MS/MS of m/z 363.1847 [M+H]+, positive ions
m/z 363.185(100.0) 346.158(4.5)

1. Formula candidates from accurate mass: C18H26N4O2S (-0.6 ppm), C9H28FN8O2PS (-0.9 ppm), C18H23F5N2 (-2.0 ppm), C11H29ClFN6O2P (+3.3 ppm), C11H23FN10OS (+3.6 ppm); 28 CHNOPSFCl formulas within 5 ppm
2. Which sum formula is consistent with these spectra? C18H26N4O2S
3. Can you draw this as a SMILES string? n1nc(SCC(N)=O)n(CCCOC)c1-c1ccc(C(C)(C)C)cc1
4. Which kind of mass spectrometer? Orbitrap ID-X
5. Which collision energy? NCE 20%
